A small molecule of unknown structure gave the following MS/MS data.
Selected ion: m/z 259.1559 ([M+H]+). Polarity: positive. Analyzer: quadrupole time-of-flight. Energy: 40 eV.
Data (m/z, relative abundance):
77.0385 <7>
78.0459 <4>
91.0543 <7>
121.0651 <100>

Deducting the [M+H]+ adduct from the precursor gives 259.1559 - 1.0073 = 258.1486 Da.
At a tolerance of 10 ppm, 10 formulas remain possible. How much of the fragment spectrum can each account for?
C14H18N4O +2.2 ppm, 100%
C11H19FN4O2 -2.2 ppm, 100%
C12H23N2O2P -4.2 ppm, 100%
C7H15FN10 +8.2 ppm, 100%
Fragment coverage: C14H18N4O equals C7H15FN10. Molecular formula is C14H18N4O (+2.2 ppm, RDBE 8).
Peak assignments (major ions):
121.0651 C8H9O+, loss of C6H10N4; methoxybenzyl
91.0543 C7H7+, loss of C7H12N4O; benzyl/tropylium
78.0459 C6H6+, loss of C8H13N4O
77.0385 C6H5+, loss of C8H14N4O; phenyl
Q: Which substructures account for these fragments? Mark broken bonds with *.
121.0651 *Cc1ccc(OC)cc1
91.0543 *Cc1ccc(*)cc1
78.0459 *c1ccc(*)cc1
77.0385 *c1ccc(*)cc1
We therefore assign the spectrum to COc1ccc(CNc2nnc(C3CC3)n2C)cc1, a compound of formula C14H18N4O.
